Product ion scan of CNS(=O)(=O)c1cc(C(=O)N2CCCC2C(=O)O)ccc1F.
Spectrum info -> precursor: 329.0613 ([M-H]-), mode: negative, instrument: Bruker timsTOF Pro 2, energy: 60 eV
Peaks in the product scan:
190.0670 [24%] [C11H9FNO-], 172.0767 [100%] [C11H10NO-], 170.0618 [74%], 162.0363 [67%] [C9H5FNO-], 144.0458 [19%] [C9H6NO-], 122.0614 [17%], 95.0302 [39%] [C6H4F-], 93.9968 [26%] [CH4NO2S-]
CCS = 165.8
